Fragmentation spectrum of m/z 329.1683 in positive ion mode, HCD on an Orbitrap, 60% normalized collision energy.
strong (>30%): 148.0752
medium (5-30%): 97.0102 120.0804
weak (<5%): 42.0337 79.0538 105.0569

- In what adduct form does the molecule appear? [M+H]+
- Based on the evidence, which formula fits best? C19H24N2OS
- Structure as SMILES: CN(C)c1ccc(C(=O)NCC2(c3cccs3)CCCC2)cc1
